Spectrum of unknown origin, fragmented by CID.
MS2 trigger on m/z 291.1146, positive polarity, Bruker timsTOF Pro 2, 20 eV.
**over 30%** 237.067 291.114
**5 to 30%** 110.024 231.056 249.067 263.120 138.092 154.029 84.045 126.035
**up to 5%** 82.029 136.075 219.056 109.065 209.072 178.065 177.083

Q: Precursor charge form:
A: [M+H]+
Q: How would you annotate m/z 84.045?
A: C4H6NO+
Q: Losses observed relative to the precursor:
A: CO (carbon monoxide) to 263.120
Q: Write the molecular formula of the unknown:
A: C15H15FN2O3
Q: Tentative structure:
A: Cc1cc(C(=O)Nc2ccc(F)cc2OCC2CC2)on1
